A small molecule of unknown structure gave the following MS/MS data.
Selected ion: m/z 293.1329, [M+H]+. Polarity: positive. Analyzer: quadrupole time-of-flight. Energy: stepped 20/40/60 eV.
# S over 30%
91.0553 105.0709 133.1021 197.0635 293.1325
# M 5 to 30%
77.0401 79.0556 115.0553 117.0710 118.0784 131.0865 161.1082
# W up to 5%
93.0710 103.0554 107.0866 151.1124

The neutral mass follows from [M+H]+ as 293.1329 - 1.0073 = 292.1256 Da.
There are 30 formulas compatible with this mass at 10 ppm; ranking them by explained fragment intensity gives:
C12H21FN2O3S -0.2 ppm, 100%
C15H20N2O2S +3.7 ppm, 100%
C12H18F2N2O4 +7.4 ppm, 100%
Fragments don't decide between C15H20N2O2S and C12H18F2N2O4 here. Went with C15H20N2O2S (+3.7 ppm, RDBE 7).
Candidate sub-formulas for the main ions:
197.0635 C10H13O2S+, loss of C5H8N2
133.1021 C10H13+, loss of C5H8N2O2S
131.0865 C10H11+, loss of C5H10N2O2S
118.0784 C9H10+, loss of C6H11N2O2S
117.0710 C9H9+, loss of C6H12N2O2S
115.0553 C9H7+, loss of C6H14N2O2S
77.0401 C6H5+, loss of C9H16N2O2S; phenyl
Here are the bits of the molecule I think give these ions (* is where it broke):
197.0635 *S(=O)(=O)c1ccc(C(C)(C)C)cc1
133.1021 *c1ccc(C(C)(C)C)cc1
131.0865 *c1ccc(C(C)(C)C)cc1
77.0401 *c1ccc(*)cc1
All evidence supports C15H20N2O2S with the connectivity CCc1nccn1S(=O)(=O)c1ccc(C(C)(C)C)cc1.
